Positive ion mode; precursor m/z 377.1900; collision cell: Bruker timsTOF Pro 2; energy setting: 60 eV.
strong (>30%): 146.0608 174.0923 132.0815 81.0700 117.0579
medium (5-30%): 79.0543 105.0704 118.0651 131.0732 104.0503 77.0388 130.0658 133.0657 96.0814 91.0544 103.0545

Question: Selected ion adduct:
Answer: [M+H]+
Question: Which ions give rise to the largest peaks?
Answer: 174.0923 C11H12NO+; 146.0608 C9H8NO+; 132.0815 C9H10N+
Question: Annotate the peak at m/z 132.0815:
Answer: C9H10N+
Question: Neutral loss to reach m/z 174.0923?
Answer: C9H17NO2S
Question: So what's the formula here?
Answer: C20H28N2O3S
Question: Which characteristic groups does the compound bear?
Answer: amide; sulfonamide; benzene ring; pyrrolidine
Question: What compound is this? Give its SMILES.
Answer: CC(=O)N1CCCc2ccc(S(=O)(=O)N3CCCC3C3CCCC3)cc21
Question: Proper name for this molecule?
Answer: 1-{7-[(2-cyclopentylpyrrolidin-1-yl)sulfonyl]-1,2,3,4-tetrahydroquinolin-1-yl}ethan-1-one
